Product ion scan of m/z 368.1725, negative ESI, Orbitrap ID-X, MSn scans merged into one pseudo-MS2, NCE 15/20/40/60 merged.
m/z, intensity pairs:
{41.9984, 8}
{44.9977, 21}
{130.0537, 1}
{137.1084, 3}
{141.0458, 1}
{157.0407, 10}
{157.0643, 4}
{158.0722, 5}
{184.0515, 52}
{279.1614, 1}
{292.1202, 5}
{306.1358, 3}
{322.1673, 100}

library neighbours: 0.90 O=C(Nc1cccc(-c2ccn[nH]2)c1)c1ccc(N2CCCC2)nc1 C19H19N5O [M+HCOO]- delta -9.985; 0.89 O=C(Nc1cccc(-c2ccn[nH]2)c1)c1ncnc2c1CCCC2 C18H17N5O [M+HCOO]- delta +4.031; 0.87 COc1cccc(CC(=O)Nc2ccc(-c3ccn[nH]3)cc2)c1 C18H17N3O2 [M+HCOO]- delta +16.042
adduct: [M+HCOO]-
neutral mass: 323.1746
formula: C18H21N5O
smiles: Cn1cc(C(=O)Nc2cccc(-c3cn[nH]c3)c2)c(C(C)(C)C)n1
